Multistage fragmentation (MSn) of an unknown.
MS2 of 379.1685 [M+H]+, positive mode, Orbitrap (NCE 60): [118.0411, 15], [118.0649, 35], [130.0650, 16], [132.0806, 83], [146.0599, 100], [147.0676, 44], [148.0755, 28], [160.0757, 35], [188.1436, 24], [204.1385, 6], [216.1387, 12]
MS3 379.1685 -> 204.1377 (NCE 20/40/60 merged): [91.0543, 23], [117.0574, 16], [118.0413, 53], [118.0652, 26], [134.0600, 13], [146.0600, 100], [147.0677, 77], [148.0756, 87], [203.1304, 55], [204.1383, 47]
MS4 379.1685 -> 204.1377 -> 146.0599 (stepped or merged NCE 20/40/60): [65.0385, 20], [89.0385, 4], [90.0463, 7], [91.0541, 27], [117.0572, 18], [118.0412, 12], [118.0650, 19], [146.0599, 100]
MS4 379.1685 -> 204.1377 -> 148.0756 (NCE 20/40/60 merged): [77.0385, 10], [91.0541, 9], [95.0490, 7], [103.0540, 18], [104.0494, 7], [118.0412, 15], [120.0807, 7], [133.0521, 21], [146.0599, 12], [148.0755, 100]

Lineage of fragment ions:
C19H27N2O4S+ -(C6H9NO3S)-> C13H18NO+ -(C4H10)-> C9H8NO+
C19H27N2O4S+ -(C6H9NO3S)-> C13H18NO+ -(C4H8)-> C9H10NO+
Formula: C19H26N2O4S
Candidate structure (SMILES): CC(C)CCn1ccc2c(OCC(=O)NC3CCS(=O)(=O)C3)cccc21
Identify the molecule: EiM08-38392
